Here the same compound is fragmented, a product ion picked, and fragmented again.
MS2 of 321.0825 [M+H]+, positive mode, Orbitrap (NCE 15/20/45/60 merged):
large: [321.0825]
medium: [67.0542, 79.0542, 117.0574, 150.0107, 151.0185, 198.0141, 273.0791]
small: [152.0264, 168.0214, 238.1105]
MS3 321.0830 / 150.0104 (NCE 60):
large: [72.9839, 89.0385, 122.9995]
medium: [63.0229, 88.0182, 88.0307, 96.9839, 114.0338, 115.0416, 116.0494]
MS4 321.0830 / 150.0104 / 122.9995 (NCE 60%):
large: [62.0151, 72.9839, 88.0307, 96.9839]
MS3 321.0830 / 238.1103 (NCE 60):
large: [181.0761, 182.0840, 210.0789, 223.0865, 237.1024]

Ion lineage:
C16H18ClN2OS+, minus CH4ClS gives C15H14N2O+
1. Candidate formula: C16H17ClN2OS
2. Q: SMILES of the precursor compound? CSc1nc2c(c(=O)n1-c1cccc(Cl)c1C)CCCC2
